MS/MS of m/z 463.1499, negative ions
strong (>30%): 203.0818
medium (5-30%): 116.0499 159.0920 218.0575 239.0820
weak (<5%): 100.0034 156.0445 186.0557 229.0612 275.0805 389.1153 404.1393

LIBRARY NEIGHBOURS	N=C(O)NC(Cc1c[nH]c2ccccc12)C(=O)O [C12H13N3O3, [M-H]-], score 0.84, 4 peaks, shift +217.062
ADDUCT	[M-H]-
NEUTRAL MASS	464.1584
FORMULA	C25H24N2O7
FRAGMENTS	229.0612 C12H9N2O3-, 218.0575 C12H10O4-, 203.0818 C11H11N2O2-, 186.0557 C11H8NO2-, 159.0920 C10H11N2-, 116.0499 C8H6N-
CLASS	Organic acids and derivatives > Carboxylic acids and derivatives
SMILES	c12cc(OC)c(OC)cc1c(C)c(CC(=O)NC(Cc1c[nH]c3ccccc13)C(=O)O)c(=O)o2
INSTRUMENT	Orbitrap ID-X
COLLISION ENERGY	30% (normalized)
